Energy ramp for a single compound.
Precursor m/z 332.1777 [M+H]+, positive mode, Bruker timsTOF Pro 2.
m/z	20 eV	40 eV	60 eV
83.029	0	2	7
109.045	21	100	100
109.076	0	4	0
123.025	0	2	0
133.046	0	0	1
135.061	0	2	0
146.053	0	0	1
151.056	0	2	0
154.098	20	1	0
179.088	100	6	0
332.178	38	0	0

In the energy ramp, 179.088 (C11H12FO+) starts as the base peak and 109.045 (C7H6F+) ends as it.
1. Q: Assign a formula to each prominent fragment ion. 179.088 C11H12FO+; 109.045 C7H6F+
2. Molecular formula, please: C18H22FN3O2
3. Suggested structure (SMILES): c1cc(F)ccc1C(NC(=O)Cn1nc(C)cc1C)C1CCCO1
